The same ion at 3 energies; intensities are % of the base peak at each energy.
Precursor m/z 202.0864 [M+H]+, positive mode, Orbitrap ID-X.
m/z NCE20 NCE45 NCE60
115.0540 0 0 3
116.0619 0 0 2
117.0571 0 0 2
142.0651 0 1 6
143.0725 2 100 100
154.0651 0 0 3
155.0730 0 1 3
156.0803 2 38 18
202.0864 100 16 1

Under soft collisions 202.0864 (C12H12NO2+) leads; under hard collisions 143.0725 (C10H9N+) leads.
{"fragments": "156.0803 C11H10N+; 143.0725 C10H9N+", "formula": "C12H11NO2", "smiles": "O=C(O)CCc1ccnc2ccccc12", "name": "4-quinolinepropanoic acid"}
